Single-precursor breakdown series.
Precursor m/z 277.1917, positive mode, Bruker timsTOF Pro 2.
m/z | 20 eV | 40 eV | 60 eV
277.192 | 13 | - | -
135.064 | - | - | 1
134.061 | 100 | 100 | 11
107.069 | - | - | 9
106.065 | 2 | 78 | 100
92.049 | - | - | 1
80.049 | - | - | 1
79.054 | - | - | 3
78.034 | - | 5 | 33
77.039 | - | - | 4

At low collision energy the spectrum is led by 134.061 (C8H8NO+); at high energy, 106.065 (C7H8N+) takes over.
adduct	[M+H]+
fragments	134.061 C8H8NO+; 106.065 C7H8N+; 78.034 C5H4N+
formula	C16H24N2O2
name	N-{[(2R,3R)-2-(propan-2-yl)oxolan-3-yl]methyl}-3-(pyridin-2-yl)propanamide
smiles	CC(C)C1OCCC1CNC(=O)CCc1ccccn1
